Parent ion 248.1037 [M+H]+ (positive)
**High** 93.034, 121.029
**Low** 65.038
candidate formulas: C7H16F3N3OS (-0.8 ppm), C12H13N3O3 (+3.0 ppm), C11H18ClNO3 (-4.4 ppm), C9H17ClF3NO (+5.5 ppm), C12H13F4N (-8.0 ppm); 13 CHNOPSFCl formulas within 10 ppm
formula: C12H13N3O3
precursor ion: C12H14N3O3+
fragments: 121.029 C7H5O2+; 93.034 C6H5O+
rdbe: 8
groups: amide, benzene ring
smiles: CCOc1ccc(C(=O)Nc2nonc2C)cc1
instrument: Bruker timsTOF Pro 2
collision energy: 60 eV
ccs: 154.4
